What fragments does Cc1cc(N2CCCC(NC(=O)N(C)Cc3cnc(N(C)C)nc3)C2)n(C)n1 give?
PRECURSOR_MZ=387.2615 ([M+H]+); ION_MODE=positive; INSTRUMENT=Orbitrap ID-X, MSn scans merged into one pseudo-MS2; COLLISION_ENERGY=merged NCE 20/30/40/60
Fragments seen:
95.0603 60 C5H7N2+
107.0603 81 C6H7N2+
109.0760 160 C6H9N2+
124.0869 72 C6H10N3+
136.0868 999 C7H10N3+
150.1025 63 C8H12N3+
178.1339 64 C10H16N3+
221.1398 414 C11H17N4O+
